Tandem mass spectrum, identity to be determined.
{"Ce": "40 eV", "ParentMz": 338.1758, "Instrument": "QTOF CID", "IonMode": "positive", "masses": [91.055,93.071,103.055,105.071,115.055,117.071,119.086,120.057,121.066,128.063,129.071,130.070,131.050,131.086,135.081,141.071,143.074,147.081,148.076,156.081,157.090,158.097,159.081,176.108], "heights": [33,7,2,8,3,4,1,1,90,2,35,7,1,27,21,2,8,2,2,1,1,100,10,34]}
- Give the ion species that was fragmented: [M+H]+
- Precursor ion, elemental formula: C21H24NO3+
- Interpret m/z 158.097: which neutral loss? C10H12O3
- Are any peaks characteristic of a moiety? 91.055 = benzyl/tropylium
- Based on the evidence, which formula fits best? C21H23NO3
- Inferred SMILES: C1CN(C(=O)CCc2ccccc2OC)CC12OCc1ccccc12
